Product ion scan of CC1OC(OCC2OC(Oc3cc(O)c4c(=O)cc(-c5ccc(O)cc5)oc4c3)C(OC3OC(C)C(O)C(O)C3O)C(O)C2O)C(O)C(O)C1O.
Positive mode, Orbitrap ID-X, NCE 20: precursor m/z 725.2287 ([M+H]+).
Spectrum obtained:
strong (>30%): 271.060
medium (5-30%): 85.028
weak (<5%): 129.054 71.049 579.172
